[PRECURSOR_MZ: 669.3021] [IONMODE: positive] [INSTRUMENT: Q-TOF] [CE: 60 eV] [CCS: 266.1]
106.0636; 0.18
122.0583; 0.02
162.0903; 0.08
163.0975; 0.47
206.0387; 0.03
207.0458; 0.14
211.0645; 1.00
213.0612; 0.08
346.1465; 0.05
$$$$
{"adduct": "[2M+Na]+", "formula": "C17H25NO3S", "smiles": "COc1ccc(C)cc1CS(=O)C(C)C(=O)NC1CCCC1"}
